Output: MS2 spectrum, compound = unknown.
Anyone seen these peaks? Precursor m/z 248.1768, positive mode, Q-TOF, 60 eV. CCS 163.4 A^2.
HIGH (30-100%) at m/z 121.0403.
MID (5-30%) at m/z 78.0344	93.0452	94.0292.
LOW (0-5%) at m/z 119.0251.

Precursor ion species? [M+H]+. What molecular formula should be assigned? C14H21N3O. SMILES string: CC1CCCC(C)N(C(=O)Nc2cccnc2)C1.
